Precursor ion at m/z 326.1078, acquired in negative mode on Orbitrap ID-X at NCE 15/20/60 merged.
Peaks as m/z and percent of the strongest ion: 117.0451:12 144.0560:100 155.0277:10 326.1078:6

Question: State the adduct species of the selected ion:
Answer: [M-H]-
Question: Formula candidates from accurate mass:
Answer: C16H17N5OS (-0.9 ppm), C18H18ClN3O (+3.8 ppm), C17H18N3O2P (+4.3 ppm), C13H24ClFNO3P (-4.8 ppm); 24 CHNOPSFCl formulas within 5 ppm
Question: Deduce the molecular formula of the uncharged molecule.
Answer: C16H17N5OS
Question: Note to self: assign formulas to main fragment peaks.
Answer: 155.0277 C6H7N2OS-; 144.0560 C8H6N3-
Question: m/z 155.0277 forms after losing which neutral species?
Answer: C10H9N3
Question: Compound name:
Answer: 3-{2-[4-(pyridin-4-yl)-1H-pyrazol-1-yl]ethyl}-1-[(thiophen-2-yl)methyl]urea
Question: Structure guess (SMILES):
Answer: c1csc(CNC(=O)NCCn2cc(-c3ccncc3)cn2)c1
